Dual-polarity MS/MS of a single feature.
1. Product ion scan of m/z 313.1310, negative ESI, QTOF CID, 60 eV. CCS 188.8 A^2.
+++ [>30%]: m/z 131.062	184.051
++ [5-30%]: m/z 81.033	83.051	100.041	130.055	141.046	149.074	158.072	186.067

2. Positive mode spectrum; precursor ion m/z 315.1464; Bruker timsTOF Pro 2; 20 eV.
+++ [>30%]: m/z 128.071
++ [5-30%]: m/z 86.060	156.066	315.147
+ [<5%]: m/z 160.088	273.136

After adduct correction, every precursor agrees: 314.1383 from 313.1310 as [M-H]-, 314.1391 from 315.1464 as [M+H]+.
Q: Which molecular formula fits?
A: C16H18N4O3
Q: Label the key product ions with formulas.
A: from the [M+H]+ precursor, 273.136 C14H17N4O2+, 156.066 C7H10NO3+, 128.071 C6H10NO2+, 86.060 C4H8NO+
Q: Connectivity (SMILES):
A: CC(=O)N1CC(O)CC1C(=O)Nc1cnn(-c2ccccc2)c1
